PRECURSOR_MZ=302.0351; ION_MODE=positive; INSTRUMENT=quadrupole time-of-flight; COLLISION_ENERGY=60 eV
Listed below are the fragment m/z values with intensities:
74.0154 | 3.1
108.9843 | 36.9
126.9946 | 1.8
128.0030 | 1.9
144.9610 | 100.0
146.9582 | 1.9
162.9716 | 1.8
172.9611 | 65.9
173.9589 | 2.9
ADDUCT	[M+H]+
FORMULA	C13H13Cl2NO3
SMILES	O=C(NC1(C(=O)O)CCCC1)c1cc(Cl)ccc1Cl
